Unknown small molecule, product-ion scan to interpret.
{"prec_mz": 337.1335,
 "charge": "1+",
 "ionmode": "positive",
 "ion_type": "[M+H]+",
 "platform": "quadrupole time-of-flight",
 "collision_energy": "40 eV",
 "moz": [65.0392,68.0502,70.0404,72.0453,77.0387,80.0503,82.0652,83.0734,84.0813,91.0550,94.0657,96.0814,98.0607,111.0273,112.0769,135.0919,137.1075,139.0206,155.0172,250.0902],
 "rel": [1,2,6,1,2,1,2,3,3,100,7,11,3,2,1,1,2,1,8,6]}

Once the [M+H]+ adduct is accounted for, M = 337.1335 - 1.0073 = 336.1262 Da.
Elemental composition C15H20N4O3S (+1.8 ppm, RDBE 8), picked from 66 formulas within 10 ppm.
Assign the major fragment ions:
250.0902 C13H16NO2S+, loss of C2H5N3O
155.0172 C7H7O2S+, loss of C8H14N4O
96.0814 C6H10N+, loss of C9H11N3O3S
94.0657 C6H8N+, loss of C9H13N3O3S
91.0550 C7H7+, loss of C8H14N4O3S
70.0404 C2H4N3+, loss of C13H17NO3S
Structural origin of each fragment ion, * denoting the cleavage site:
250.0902 *CC1(*)CCCN(S(=O)(=O)c2ccccc2C)C1
155.0172 *S(=O)(=O)c1ccccc1C
91.0550 *c1ccccc1C
70.0404 *n1ccnn1
Note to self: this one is Cc1ccccc1S(=O)(=O)N1CCCC(O)(Cn2ccnn2)C1, C15H20N4O3S.
